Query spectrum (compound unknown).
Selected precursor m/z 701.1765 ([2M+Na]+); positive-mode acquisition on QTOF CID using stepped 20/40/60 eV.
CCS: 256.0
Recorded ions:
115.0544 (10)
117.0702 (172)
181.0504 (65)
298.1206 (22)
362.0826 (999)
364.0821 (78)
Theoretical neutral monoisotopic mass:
339.0929
Based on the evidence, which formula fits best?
C19H17NO3S
Number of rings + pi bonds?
12
Functional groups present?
sulfone; benzene ring
Structural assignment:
c1cccc(-c2nc(CS(=O)(=O)CC=Cc3ccccc3)co2)c1
